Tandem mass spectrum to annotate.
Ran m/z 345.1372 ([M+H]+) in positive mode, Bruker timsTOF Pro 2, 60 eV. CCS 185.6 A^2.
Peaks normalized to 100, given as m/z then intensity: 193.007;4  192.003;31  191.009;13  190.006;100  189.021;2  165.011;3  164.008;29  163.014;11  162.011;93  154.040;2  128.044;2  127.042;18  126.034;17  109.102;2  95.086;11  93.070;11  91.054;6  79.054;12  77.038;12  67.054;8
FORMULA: C19H21ClN2O2
GROUPS: amide; benzene ring; pyridine; aryl chloride
SMILES: O=C(NC1CCOC2(CCCC2)C1)c1ccc(Cl)c2cccnc12
